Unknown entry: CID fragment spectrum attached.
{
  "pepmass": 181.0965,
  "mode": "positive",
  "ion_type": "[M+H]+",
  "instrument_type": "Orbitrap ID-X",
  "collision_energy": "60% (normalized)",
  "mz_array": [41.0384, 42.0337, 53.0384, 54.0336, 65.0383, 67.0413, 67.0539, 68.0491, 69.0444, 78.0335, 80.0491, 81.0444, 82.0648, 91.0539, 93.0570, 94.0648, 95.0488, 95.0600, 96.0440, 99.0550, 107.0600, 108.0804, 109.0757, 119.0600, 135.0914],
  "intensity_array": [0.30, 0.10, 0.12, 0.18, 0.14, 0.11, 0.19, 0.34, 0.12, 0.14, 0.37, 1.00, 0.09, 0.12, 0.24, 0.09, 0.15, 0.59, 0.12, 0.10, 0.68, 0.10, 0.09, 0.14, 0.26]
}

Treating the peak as [M+H]+ leaves a neutral of 181.0965 - 1.0073 = 180.0892 Da.
Accurate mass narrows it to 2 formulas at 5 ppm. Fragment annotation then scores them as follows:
C4H13ClN6 +1.1 ppm, 7%
C9H12N2O2 -3.6 ppm, 100%
The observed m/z 107.0600 matches C6H7N2+, which is contained in C9H12N2O2 and absent from C4H13ClN6.
Assigned: C9H12N2O2; ppm error -3.6; rings + double bonds 5.
Reading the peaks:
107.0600 C6H7N2+, loss of C3H6O2 (methyl acetate or propionic acid)
95.0600 C5H7N2+, loss of C4H6O2
81.0444 C4H5N2+, loss of C5H8O2
80.0491 C5H6N+, loss of C4H7NO2
41.0384 C3H5+, loss of C6H8N2O2
Observed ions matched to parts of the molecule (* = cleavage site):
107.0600 *n1ccc(C2CC2)n1
95.0600 *c1ccn(C(*)C)n1
The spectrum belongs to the C9H12N2O2 compound CC(C(=O)O)n1ccc(C2CC2)n1.
